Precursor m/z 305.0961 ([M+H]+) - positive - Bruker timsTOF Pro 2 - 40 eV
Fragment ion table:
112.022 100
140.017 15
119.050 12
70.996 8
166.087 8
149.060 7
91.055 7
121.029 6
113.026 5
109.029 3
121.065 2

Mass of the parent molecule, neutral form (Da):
304.0882
Formula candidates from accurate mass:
C13H10F2N6O (+1.3 ppm), C15H16N2O3S (+2.2 ppm), C8H13FN8O2S (+7.2 ppm), C11H22ClFO4S (-7.6 ppm), C8H17FN2O9 (-9.8 ppm); 59 CHNOPSFCl formulas within 10 ppm
What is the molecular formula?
C15H16N2O3S
Enter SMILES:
Cc1nc(CC(=O)NCC2COc3ccccc3O2)cs1
